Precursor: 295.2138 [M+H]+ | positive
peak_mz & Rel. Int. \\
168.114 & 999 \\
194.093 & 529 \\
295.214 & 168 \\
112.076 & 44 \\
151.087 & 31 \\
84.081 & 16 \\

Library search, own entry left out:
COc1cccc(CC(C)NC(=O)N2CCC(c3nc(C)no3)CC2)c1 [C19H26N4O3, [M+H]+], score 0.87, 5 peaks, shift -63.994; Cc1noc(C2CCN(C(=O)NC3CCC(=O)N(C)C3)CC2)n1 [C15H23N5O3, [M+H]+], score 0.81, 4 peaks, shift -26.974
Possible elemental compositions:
C14H31ClN2O2 (-3.0 ppm), C15H26N4O2 (+3.2 ppm), C8H23FN10O (+8.5 ppm); 10 CHNOPSFCl formulas within 10 ppm
Neutral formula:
C15H26N4O2
Putative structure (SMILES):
CCC(CC)CNC(=O)N1CCC(c2nc(C)no2)CC1
Instrument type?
Bruker timsTOF Pro 2
CE:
20 eV
Collision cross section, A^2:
171.6
